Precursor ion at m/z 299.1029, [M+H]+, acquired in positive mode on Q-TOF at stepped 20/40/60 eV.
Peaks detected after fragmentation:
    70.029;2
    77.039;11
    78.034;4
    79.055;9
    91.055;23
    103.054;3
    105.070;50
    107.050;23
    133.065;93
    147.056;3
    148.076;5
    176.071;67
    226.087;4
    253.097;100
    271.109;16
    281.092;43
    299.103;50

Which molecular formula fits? C16H14N2O4
Which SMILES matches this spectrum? O=C(O)c1ccc(C(=O)N2CCOc3ccccc3C2)cn1
